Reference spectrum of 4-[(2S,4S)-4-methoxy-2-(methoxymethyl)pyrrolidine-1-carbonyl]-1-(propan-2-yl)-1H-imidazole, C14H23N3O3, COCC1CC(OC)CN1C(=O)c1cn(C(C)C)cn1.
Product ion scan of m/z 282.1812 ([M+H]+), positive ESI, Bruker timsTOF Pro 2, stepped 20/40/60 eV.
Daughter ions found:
>30%: 95.025,282.182,250.156,137.072 | 5-30%: 208.109 | <5%: 155.083,114.092,218.130
Collision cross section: 167.2
